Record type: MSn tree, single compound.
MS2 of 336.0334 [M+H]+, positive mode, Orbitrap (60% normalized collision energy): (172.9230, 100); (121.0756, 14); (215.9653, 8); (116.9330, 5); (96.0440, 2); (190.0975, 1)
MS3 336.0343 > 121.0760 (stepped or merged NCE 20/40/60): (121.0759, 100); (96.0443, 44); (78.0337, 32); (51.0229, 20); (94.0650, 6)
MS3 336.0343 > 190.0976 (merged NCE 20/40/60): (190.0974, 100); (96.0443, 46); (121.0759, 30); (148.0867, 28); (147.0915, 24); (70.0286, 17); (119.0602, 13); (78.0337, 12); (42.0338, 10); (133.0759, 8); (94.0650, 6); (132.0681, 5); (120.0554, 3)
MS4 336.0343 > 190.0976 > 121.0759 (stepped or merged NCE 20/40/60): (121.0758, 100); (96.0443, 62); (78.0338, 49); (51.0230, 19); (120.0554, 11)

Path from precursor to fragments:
C14H15BrN3O2+ -(C7H6BrNO2)-> C7H9N2+
C14H15BrN3O2+ -(C4H3BrO)-> C10H12N3O+ -(C3H3NO)-> C7H9N2+
Q: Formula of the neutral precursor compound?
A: C14H14BrN3O2
Q: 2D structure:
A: O=C(c1ccc(Br)o1)N1CCN(c2ccccn2)CC1
